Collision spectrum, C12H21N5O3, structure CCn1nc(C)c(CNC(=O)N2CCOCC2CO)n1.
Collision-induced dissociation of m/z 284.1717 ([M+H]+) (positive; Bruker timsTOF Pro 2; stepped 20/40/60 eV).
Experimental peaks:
284.1724	6	C12H22N5O3+
144.0665	13	C6H10NO3+
124.0878	95	C6H10N3+
118.0873	100	C5H12NO2+
100.0768	15	C5H10NO+
96.0567	23	C4H6N3+
